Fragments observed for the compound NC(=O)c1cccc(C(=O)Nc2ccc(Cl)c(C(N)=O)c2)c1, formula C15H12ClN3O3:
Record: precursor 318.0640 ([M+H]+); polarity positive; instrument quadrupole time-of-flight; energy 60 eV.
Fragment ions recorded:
{200.026, 14} "C12H7ClN+"
{177.058, 24}
{173.015, 16}
{165.057, 13}
{164.051, 12}
{148.040, 100} "C8H6NO2+"
{120.045, 71} "C7H6NO+"
{103.018, 46} "C7H3O+"
{99.000, 10}
{92.050, 64} "C6H6N+"
{76.032, 12} "C6H4+"
{75.024, 23} "C6H3+"
